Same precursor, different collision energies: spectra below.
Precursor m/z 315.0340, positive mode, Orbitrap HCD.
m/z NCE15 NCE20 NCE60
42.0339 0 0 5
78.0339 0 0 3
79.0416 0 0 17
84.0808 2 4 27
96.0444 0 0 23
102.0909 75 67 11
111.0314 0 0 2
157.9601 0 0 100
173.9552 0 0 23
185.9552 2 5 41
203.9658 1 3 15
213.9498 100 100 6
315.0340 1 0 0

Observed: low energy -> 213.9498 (C7H5BrNO2+) base peak; high energy -> 157.9601 (C5H5BrN+) base peak.
Q: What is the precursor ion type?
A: [M+H]+
Q: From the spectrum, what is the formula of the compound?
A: C12H15BrN2O3
Q: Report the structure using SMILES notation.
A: CCC1(O)CN(C(=O)Cn2cc(Br)ccc2=O)C1
